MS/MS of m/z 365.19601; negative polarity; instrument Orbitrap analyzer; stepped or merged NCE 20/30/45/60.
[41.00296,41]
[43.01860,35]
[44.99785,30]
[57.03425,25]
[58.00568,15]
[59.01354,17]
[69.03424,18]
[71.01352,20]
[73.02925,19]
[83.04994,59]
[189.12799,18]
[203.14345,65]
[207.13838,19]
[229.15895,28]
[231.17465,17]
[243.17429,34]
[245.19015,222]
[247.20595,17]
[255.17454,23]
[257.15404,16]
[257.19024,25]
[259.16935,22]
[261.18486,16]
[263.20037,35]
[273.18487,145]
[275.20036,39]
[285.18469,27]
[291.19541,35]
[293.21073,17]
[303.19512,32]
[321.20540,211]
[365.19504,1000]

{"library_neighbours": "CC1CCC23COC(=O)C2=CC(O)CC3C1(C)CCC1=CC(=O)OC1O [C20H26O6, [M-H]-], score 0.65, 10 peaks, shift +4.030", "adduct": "[M-H]-", "neutral_mass": "366.2042", "formula": "C20H30O6", "fragments": "321.20540 C19H29O4-, 273.18487 C18H25O2-, 245.19015 C17H25O-, 203.14345 C14H19O-, 83.04994 C5H7O-", "name": "challenge-230", "smiles": "CC1CCC2(C)C(CC(O)C(O)C23CO3)C1(C)CCC1=CC(O)OC1=O"}
